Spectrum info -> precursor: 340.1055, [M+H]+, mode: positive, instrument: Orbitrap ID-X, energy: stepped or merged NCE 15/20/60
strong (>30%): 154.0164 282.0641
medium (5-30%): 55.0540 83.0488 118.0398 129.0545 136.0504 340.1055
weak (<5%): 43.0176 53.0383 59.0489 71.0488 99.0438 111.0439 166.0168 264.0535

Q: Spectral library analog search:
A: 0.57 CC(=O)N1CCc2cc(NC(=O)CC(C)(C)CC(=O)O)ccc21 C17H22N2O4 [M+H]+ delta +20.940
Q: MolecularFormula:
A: C15H18ClN3O4
Q: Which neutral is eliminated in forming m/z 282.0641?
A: C3H6O
Q: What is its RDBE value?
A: 8
Q: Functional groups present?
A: alcohol; pyrimidine; aryl chloride
Q: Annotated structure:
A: CC1(C)OC2C(n3ccc4c(Cl)ncnc43)OC(CO)C2(C)O1
